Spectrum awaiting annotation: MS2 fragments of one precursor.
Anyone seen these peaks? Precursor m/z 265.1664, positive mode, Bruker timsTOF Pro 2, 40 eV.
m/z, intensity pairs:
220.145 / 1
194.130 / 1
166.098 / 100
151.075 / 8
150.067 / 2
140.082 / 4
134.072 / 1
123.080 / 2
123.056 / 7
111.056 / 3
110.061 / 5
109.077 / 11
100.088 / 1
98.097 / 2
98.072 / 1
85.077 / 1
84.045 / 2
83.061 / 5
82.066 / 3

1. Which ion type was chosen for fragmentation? [M+H]+
2. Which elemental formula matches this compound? C13H20N4O2
3. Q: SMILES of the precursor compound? CCCC1C(=O)NCCN1c1nc(C)cc(OC)n1
